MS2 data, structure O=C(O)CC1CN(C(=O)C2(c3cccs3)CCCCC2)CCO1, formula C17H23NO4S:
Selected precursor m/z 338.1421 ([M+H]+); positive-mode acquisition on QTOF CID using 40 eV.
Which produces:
165.074 57 C10H13S+
143.006 2
123.027 5 C7H7S+
97.011 100 C5H5S+
88.040 2 C3H6NO2+
81.070 8 C6H9+
Collision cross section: 170.8
